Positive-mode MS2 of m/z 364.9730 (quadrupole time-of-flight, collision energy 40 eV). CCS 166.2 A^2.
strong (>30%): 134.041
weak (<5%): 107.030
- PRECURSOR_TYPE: [M+H]+
- Assigned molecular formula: C15H7BrF2N2O2
- Molecular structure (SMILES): N#Cc1cc(F)ccc1Cn1c(=O)oc2cc(F)c(Br)cc21
